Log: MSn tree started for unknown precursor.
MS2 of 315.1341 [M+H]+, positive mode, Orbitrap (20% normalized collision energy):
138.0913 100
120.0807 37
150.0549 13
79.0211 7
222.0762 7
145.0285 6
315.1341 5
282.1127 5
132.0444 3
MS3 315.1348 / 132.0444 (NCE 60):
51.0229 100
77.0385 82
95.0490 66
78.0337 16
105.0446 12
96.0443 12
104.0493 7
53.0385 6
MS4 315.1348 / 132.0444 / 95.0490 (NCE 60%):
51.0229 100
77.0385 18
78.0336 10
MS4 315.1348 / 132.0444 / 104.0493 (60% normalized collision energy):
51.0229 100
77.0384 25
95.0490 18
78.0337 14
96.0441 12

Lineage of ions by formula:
C17H19N2O4+, minus C9H13NO3 gives C8H6NO+, minus CO gives C7H6N+
Formula: C17H18N2O4
Smiles: O=C(NO)c1ccc(CC(=O)N(CCO)c2ccccc2)cc1
Name: HPOB
